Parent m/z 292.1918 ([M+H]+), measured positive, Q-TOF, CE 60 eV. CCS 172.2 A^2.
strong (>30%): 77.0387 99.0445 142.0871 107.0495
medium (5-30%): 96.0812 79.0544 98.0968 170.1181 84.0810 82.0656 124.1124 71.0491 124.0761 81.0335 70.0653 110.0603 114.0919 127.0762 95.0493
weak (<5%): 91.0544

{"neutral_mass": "291.1834", "precursor_ion": "C17H26NO3+", "fragments": "170.1181 C9H16NO2+; 142.0871 C7H12NO2+; 107.0495 C7H7O+; 99.0445 C5H7O2+; 98.0968 C6H12N+; 96.0812 C6H10N+; 79.0544 C6H7+; 77.0387 C6H5+", "diagnostic_ions": "84.0810 = tetrahydropyridinium (piperidine type), 77.0387 = phenyl", "formula": "C17H25NO3", "rdbe": "6", "groups": "ester; tertiary amine; benzene ring; piperidine", "smiles": "O(CC)C(=O)C1CCCN(CCCOc2ccccc2)C1"}
